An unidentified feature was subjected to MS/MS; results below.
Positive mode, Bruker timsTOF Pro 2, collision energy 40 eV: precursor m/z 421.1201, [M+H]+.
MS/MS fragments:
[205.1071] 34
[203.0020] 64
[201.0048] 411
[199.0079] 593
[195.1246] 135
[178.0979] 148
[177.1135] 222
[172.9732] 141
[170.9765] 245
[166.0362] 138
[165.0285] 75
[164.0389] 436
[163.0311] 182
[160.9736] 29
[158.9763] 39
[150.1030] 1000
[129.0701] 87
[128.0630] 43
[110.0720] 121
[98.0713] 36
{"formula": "C20H22Cl2N4O2", "smiles": "Cn1ccc(N2CCCC(NC(=O)C3(c4ccc(Cl)c(Cl)c4)CCC3)C2=O)n1"}
